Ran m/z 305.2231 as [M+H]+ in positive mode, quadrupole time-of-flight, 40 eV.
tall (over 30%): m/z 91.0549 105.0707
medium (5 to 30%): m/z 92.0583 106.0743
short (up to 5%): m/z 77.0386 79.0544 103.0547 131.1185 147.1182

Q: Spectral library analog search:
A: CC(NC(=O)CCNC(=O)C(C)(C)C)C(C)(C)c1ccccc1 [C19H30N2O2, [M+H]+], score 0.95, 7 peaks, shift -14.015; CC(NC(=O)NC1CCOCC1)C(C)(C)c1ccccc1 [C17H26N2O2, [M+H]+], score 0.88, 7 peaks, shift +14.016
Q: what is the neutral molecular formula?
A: C18H28N2O2
Q: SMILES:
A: CCC(CC)(C(=O)N1CCNC(CCO)C1)c1ccccc1
